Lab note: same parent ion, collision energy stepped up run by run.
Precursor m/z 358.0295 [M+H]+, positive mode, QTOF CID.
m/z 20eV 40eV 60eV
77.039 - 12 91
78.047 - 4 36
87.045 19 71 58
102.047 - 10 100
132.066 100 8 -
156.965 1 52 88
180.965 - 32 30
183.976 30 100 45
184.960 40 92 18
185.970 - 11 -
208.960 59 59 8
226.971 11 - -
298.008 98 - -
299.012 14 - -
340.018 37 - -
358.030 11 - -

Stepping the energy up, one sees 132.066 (C5H10NO3+) lose its lead to 102.047 (C8H6+).
Formula	C14H16BrNO5
Smiles	c1(Br)cccc(C(CC(=O)O)NC(=O)C2COCCO2)c1
